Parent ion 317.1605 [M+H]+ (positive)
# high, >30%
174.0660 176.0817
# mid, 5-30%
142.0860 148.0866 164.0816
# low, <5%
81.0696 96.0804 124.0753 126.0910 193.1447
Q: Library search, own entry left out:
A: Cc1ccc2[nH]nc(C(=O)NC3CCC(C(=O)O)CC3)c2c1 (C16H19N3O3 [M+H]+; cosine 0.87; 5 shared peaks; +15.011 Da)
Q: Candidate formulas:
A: C13H24ClF3N2O (+0.9 ppm), C16H20N4O3 (-1.0 ppm), C12H24F3N2O2P (+1.5 ppm), C9H20N10OS (-3.2 ppm); 20 CHNOPSFCl formulas within 5 ppm
Q: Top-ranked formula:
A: C16H20N4O3
Q: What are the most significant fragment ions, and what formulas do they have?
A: 176.0817 C9H10N3O+; 174.0660 C9H8N3O+; 148.0866 C8H10N3+; 142.0860 C7H12NO2+; 126.0910 C7H12NO+
Q: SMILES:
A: Cc1nn(C)c2ncc(C(=O)N3CCCC(CC(=O)O)C3)cc12
Q: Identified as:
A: 2-(1-{1,3-dimethyl-1H-pyrazolo[3,4-b]pyridine-5-carbonyl}piperidin-3-yl)acetic acid
Q: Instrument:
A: Orbitrap ID-X
Q: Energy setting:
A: NCE 45%
